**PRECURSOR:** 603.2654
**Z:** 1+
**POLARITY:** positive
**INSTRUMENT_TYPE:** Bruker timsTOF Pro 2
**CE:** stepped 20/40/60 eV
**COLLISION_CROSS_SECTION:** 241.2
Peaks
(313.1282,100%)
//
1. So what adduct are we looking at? [2M+Na]+
2. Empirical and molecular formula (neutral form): C14H18N4O3
